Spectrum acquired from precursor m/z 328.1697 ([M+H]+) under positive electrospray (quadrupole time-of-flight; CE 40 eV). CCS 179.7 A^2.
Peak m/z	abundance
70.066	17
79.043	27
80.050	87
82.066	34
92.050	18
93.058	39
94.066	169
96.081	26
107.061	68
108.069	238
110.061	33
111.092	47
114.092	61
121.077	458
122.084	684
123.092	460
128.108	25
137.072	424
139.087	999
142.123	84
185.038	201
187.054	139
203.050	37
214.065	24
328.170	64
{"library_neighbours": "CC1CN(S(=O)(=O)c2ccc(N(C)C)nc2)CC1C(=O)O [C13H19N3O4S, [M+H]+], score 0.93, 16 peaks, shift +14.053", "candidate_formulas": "C12H26FN3O4S (-1.2 ppm), C15H25N3O3S (+2.3 ppm), C15H22FN3O4 (+9.1 ppm), C20H25NOS (-10.0 ppm); 35 CHNOPSFCl formulas within 10 ppm", "formula": "C15H25N3O3S", "smiles": "CC(C)C1CN(S(=O)(=O)c2ccc(N(C)C)nc2)CCCO1"}
